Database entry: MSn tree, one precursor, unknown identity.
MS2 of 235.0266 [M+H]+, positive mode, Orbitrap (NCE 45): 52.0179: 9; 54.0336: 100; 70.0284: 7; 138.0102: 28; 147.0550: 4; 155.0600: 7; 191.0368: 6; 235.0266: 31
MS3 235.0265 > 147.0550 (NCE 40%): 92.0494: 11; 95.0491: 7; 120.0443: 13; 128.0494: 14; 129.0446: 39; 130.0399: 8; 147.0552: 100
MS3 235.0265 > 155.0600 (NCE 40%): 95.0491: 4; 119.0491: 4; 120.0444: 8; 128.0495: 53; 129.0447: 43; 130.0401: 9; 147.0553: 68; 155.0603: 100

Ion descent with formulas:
C11H8ClN2O2+ -(CHClO2)-> C10H7N2+
1. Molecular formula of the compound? C11H7ClN2O2
2. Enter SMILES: O=C(O)c1cnc(-c2ccccc2Cl)nc1
3. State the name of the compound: 2-(2-CHLOROPHENYL)PYRIMIDINE-5-CARBOXYLIC ACID
